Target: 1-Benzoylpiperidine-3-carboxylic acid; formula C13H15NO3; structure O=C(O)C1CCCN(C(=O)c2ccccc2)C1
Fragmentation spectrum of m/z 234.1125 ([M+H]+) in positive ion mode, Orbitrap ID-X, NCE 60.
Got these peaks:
BEGIN PEAKS
105.034; 1.00 [C7H5O+]
95.049; 0.79 [C6H7O+]
84.081; 0.03 [C5H10N+]
77.038; 0.16 [C6H5+]
53.038; 0.05 [C4H5+]
51.023; 0.02 [C4H3+]
END PEAKS
